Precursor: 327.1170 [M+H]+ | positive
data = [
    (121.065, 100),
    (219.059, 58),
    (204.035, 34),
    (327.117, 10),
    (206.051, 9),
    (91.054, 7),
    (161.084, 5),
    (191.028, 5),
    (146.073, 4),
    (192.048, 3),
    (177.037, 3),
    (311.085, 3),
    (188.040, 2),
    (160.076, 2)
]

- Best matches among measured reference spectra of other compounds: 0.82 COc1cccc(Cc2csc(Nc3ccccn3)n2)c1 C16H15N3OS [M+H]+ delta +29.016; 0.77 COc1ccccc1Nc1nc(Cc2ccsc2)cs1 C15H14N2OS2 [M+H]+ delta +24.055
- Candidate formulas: C9H20FN6O2PS (+2.2 ppm), C18H18N2O2S (+2.5 ppm), C7H18ClF3N6O3 (+5.0 ppm); 31 CHNOPSFCl formulas within 5 ppm
- Which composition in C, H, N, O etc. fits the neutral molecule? C18H18N2O2S
- Predicted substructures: methoxy, aniline nitrogen, benzene ring, thiazole
- Best-matching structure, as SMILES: COc1ccc(Nc2nc(Cc3cccc(OC)c3)cs2)cc1
- Instrument: Orbitrap ID-X
- Which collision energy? NCE 45
